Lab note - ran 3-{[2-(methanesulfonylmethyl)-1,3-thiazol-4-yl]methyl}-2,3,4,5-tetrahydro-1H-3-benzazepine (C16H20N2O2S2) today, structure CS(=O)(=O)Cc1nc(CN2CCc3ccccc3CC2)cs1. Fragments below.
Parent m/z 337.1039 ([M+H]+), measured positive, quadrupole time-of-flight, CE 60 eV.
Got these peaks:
67.042  31 | 70.995  81 | 84.003  111 | 91.054  132 | 110.006  999 |
111.014  928 | 113.029  60 | 115.054  43 | 116.062  37 | 117.070  67 |
128.062  50 | 129.070  155 | 130.068  46 | 131.086  215 | 145.089  34 |
146.097  99 | 160.112  599
CCS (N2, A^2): 173.8
